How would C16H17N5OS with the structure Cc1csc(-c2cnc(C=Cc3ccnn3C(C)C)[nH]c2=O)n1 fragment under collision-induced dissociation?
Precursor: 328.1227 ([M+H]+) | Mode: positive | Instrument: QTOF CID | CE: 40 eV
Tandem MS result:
mz,intensity
139.033,100
167.028,36
286.077,26
112.022,10
241.055,4
120.057,3
124.022,3
Ion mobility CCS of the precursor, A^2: 185.0
